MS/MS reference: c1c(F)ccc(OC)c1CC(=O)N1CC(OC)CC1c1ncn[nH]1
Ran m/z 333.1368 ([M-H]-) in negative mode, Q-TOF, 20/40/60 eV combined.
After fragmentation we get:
mz,intensity
333.1371,8
167.0943,100
135.0675,16
133.0518,4
108.0564,2
93.0206,5
Collision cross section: 176.6
